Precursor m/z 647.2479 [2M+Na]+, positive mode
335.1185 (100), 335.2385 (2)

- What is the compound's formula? C18H20N2OS
- Fragment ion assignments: 335.1185 C18H20N2NaOS+
- Which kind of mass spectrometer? Bruker timsTOF Pro 2
- CE: 60 eV
- Collision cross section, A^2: 261.9
